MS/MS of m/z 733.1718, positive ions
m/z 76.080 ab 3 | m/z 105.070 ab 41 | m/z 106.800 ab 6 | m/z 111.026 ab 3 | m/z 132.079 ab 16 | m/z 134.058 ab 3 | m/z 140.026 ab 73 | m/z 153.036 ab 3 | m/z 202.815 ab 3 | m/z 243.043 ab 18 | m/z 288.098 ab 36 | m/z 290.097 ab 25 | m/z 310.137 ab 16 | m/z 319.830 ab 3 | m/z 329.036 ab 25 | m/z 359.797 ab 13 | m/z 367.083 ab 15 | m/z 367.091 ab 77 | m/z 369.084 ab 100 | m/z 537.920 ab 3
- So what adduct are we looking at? [2M+H]+
- What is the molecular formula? C17H19ClN2O3S
- Functional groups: amide, aniline nitrogen, sulfonamide, benzene ring, aryl chloride
- Best-matching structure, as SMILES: c1(Cl)ccc(N(CC(=O)NCc2ccc(C)cc2)S(C)(=O)=O)cc1
- Which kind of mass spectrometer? Bruker timsTOF Pro 2
- Energy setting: stepped 20/40/60 eV
- Collision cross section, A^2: 252.0
